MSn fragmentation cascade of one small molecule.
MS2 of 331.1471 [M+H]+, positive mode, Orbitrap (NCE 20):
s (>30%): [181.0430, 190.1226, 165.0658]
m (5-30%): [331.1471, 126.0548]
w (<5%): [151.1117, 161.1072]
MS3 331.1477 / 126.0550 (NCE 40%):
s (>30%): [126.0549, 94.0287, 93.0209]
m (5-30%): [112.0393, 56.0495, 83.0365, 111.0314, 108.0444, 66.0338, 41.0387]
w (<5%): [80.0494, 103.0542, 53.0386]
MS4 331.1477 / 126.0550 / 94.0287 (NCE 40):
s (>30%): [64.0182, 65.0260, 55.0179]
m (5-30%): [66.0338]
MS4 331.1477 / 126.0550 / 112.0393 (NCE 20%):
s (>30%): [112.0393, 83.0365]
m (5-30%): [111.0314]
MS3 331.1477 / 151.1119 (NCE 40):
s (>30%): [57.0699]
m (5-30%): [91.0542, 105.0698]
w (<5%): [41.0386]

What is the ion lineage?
C18H23N2O2S+, minus C8H8N2OS gives C10H15O+
Q: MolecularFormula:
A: C18H22N2O2S
Q: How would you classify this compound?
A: Benzene and substituted derivatives / Phenylpropanes
Q: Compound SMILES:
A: COc1cccc(N(C)C(=S)Oc2cccc(C(C)(C)C)c2)n1
Q: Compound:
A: Pyributicarb
